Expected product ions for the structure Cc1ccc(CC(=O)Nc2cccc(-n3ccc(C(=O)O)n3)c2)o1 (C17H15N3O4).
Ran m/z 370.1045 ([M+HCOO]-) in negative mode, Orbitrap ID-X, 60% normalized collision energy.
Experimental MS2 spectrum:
Major	133.0402; 158.0717; 184.0510
Moderate	50.0031; 67.0296; 93.0341; 95.0497; 107.0610; 117.0454; 130.0531; 156.0561; 157.0401
